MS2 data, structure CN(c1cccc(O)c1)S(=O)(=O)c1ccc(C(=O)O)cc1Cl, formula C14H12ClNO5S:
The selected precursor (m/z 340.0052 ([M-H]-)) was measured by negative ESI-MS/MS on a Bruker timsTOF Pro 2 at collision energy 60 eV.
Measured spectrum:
major [30-100%]: 181.0537, 153.0584. moderate [5-30%]: 245.0156 [C12H7NO3S-], 120.0452 [C7H6NO-], 108.0041, 107.0370. minor [0-5%]: 217.0204.
